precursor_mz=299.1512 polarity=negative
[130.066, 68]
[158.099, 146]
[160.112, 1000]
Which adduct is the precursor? [M-H]-
Formulas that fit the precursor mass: C16H20N4O2 (-0.5 ppm), C10H26Cl2N6 (-3.7 ppm), C14H19F3N4 (+7.6 ppm), C8H21FN6O5 (+9.1 ppm); 27 CHNOPSFCl formulas within 10 ppm
Provide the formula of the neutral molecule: C16H20N4O2
Structure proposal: CC1CCCN(Cc2cn(CC(=O)O)nn2)c2ccccc21
Name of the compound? 2-{4-[(5-methyl-2,3,4,5-tetrahydro-1H-1-benzazepin-1-yl)methyl]-1H-1,2,3-triazol-1-yl}acetic acid
MS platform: Bruker timsTOF Pro 2
Collision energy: 40 eV
Collision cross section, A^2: 179.4
